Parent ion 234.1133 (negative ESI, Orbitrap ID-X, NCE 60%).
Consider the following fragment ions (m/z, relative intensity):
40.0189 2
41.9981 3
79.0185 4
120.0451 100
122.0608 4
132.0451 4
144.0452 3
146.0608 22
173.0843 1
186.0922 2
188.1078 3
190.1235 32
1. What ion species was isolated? [M-H]-
2. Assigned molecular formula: C13H17NO3
3. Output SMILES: CC(C)C1CCc2[nH]c(=O)c(C(=O)O)cc2C1
